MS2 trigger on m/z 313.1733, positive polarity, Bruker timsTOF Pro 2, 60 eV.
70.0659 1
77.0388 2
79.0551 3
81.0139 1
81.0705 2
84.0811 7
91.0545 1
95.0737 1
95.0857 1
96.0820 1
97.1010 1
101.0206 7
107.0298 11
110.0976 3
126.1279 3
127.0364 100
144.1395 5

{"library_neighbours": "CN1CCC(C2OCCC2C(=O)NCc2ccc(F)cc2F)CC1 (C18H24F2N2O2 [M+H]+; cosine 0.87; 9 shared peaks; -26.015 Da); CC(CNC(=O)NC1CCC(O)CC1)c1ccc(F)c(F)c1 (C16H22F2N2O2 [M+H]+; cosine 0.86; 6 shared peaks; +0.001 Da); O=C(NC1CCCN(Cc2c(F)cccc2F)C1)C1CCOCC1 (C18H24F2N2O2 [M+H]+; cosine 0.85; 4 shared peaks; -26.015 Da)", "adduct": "[M+H]+", "candidate_formulas": "C16H22F2N2O2 (+3.5 ppm), C16H25FN2OS (-3.6 ppm), C10H24N4O7 (+4.9 ppm); 28 CHNOPSFCl formulas within 10 ppm", "formula": "C16H22F2N2O2", "rdbe": "6", "smiles": "CC(CO)C1CCN(C(=O)NCc2cc(F)ccc2F)CC1", "name": "N-[(2,5-difluorophenyl)methyl]-4-(1-hydroxypropan-2-yl)piperidine-1-carboxamide"}
